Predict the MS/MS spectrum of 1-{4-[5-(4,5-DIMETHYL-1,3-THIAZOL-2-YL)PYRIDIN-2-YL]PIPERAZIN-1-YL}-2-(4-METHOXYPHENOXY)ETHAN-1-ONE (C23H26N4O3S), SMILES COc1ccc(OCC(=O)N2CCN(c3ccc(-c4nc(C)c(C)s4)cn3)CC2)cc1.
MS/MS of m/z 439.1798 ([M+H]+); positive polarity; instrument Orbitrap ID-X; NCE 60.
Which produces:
218.0747	999	C11H12N3S+
230.0747	521	C12H12N3S+
232.0904	409	C12H14N3S+
206.0746	132	C10H12N3S+
205.0669	110
273.1169	85	C14H17N4S+
137.0596	62	C8H9O2+
109.0647	49	C7H9O+
258.1061	48	C14H16N3S+
169.0608	32
244.0901	32	C13H14N3S+
